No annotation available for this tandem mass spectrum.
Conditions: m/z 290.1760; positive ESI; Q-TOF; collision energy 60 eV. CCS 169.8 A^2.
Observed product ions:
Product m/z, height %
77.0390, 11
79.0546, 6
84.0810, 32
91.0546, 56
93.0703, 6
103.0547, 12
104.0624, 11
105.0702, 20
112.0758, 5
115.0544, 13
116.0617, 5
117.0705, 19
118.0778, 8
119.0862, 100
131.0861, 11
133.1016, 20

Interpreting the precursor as [M+H]+ gives M = 290.1760 - 1.0073, i.e. 289.1687 Da.
12 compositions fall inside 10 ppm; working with C17H23NO3 (+3.2 ppm; RDBE 7).
Interpreting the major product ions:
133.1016 C10H13+, loss of C7H11NO3
119.0862 C9H11+, loss of C8H13NO3
105.0702 C8H9+, loss of C9H15NO3
91.0546 C7H7+, loss of C10H17NO3; benzyl/tropylium
84.0810 C5H10N+, loss of C12H14O3; tetrahydropyridinium (piperidine type)
Everything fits 1-[3-(3,5-dimethylphenyl)propanoyl]piperidine-3-carboxylic acid, C17H23NO3, SMILES C1CCN(C(=O)CCc2cc(C)cc(C)c2)CC1C(=O)O.
